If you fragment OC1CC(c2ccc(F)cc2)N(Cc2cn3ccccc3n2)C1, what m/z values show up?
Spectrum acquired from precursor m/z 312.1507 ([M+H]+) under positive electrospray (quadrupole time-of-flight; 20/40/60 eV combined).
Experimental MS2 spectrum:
intense: [131.061, 312.151]
moderate: [105.046, 190.098, 294.141, 78.035]
Collision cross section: 170.5
